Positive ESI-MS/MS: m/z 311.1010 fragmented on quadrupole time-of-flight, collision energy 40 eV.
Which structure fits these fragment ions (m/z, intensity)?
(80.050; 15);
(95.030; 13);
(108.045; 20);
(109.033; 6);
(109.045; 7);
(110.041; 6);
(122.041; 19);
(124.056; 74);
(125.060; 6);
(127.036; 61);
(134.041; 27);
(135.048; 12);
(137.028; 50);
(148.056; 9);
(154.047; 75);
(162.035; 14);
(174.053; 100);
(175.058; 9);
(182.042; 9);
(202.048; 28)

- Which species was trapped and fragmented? [M+H]+
- Neutral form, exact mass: 310.0929
- Assign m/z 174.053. C8H7F3N+
- The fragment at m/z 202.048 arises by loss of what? C6H7NO
- Empirical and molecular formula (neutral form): C15H13F3N2O2
- Groups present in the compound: amide; benzene ring; aryl fluoride
- SMILES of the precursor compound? O=C(c1cc(C2CC2)no1)N(CC(F)F)c1ccc(F)cc1
